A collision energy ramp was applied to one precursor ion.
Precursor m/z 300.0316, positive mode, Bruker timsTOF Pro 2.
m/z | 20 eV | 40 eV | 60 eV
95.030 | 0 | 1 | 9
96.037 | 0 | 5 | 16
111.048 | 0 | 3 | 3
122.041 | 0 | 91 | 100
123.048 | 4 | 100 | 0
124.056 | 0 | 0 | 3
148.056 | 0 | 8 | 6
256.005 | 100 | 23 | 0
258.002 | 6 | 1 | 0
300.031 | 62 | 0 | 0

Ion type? [M+H]+
Peak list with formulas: 256.005 C8H6F4NO2S+, 123.048 C7H6FN+, 96.037 C6H5F+
Determine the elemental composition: C10H9F4NO3S
Structure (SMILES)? O=S(=O)(c1cc(F)ccc1N1CC(O)C1)C(F)(F)F
